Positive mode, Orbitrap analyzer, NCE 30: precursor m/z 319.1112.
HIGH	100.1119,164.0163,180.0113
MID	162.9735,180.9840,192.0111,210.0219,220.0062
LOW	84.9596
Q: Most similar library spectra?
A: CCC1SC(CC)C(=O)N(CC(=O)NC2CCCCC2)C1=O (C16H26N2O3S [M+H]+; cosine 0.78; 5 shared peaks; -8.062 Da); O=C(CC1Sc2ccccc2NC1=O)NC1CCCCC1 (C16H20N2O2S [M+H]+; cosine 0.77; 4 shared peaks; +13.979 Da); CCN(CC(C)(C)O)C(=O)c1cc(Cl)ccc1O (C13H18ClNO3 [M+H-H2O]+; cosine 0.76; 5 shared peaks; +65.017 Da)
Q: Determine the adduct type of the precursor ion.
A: [M+H]+
Q: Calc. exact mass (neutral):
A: 318.1038
Q: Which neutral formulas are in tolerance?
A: C16H18N2O3S (+0.3 ppm), C9H18N8OS2 (-1.8 ppm), C11H13F3N6O2 (-4.0 ppm), C9H21ClFN4O3P (+4.8 ppm); 34 CHNOPSFCl formulas within 5 ppm
Q: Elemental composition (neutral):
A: C16H18N2O3S
Q: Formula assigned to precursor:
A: C16H19N2O3S+
Q: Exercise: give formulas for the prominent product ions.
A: 220.0062 C10H6NO3S+, 192.0111 C9H6NO2S+, 180.0113 C8H6NO2S+, 164.0163 C8H6NOS+, 100.1119 C6H14N+
Q: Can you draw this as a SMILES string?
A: CC1CCCCN1C(=O)Cn1c(=O)sc2ccccc2c1=O
